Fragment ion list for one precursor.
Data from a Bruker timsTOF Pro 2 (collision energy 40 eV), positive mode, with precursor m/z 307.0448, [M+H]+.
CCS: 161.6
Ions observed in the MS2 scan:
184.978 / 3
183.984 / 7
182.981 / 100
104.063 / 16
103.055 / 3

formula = C14H15BrN2O
groups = alcohol, benzene ring, pyridine, aryl bromide
smiles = c1c(C)ccc(CNc2ccc(CO)cn2)c1Br
